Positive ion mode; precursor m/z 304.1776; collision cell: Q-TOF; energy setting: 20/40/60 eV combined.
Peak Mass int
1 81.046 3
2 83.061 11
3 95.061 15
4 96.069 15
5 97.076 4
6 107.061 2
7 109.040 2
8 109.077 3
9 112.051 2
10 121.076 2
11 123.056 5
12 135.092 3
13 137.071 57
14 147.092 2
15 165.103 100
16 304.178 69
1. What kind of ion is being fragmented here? [M+H]+
2. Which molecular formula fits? C15H21N5O2
3. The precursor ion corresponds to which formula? C15H22N5O2+
4. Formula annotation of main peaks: 165.103 C9H13N2O+, 137.071 C7H9N2O+, 96.069 C5H8N2+, 95.061 C5H7N2+, 83.061 C4H7N2+
5. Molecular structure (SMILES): CCOc1cc(NC2CCCOC2c2nccn2C)ncn1
6. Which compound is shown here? 6-ethoxy-N-[(2S,3S)-2-(1-methyl-1H-imidazol-2-yl)oxan-3-yl]pyrimidin-4-amine
